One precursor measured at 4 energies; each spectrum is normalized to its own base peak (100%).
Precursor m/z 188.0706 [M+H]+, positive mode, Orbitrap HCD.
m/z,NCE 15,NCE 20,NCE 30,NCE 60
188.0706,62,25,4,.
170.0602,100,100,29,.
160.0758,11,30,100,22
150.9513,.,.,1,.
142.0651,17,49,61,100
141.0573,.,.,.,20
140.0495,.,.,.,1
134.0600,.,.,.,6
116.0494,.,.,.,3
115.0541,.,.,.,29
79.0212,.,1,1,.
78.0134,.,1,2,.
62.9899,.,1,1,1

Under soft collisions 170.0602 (C11H8NO+) leads; under hard collisions 142.0651 (C10H8N+) leads.
Main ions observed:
170.0602 C11H8NO+; 160.0758 C10H10NO+; 142.0651 C10H8N+; 141.0573 C10H7N+
Neutral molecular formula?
C11H9NO2
Can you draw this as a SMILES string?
O=C(O)Cc1cccc2cccnc12
Which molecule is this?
Quinolin-8-yl-acetic acid
